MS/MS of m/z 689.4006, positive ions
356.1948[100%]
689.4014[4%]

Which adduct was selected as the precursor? [2M+Na]+
Empirical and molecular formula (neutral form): C18H27N3O3
MS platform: Bruker timsTOF Pro 2
Collision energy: stepped 20/40/60 eV
CCS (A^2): 279.3
